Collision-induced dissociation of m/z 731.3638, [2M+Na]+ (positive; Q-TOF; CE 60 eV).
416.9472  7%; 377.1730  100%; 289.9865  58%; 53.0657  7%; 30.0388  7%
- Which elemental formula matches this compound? C20H23FN4O
